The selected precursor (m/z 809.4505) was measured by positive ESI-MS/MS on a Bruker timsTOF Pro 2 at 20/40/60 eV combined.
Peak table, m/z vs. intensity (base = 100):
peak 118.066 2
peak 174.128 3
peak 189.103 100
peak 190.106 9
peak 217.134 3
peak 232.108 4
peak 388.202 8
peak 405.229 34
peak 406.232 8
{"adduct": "[2M+H]+", "formula": "C24H28N4O2", "fragments": "405.229 C24H29N4O2+; 388.202 C24H26N3O2+; 232.108 C12H14N3O2+; 189.103 C11H13N2O+", "smiles": "CC(NC(=O)c1cc2cc(C(C)(C)C)ccc2[nH]1)c1cccc(N2CCNC2=O)c1"}
